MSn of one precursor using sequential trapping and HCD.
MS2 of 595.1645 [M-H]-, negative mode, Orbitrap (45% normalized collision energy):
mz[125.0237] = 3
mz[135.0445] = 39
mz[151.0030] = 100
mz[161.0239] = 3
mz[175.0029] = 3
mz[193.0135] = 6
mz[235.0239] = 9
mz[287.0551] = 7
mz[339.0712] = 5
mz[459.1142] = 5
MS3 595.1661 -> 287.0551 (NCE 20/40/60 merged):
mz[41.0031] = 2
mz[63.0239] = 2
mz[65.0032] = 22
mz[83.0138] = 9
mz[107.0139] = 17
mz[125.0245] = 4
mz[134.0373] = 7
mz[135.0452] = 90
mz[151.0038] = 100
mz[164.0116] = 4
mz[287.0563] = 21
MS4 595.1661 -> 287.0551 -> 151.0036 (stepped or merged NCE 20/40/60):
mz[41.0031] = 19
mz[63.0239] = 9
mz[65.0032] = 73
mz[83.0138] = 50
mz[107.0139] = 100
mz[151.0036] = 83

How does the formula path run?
C27H31O15- -(C12H20O9)-> C15H11O6- -(C8H8O2)-> C7H3O4-
Elemental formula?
C27H32O15
Predicted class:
Phenylpropanoids and polyketides > Flavonoids
How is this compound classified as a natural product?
Shikimates and Phenylpropanoids / Flavonoids
What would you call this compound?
Neoeriocitrin
Structure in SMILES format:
CC1OC(OC2C(Oc3cc(O)c4c(c3)OC(c3ccc(O)c(O)c3)CC4=O)OC(CO)C(O)C2O)C(O)C(O)C1O
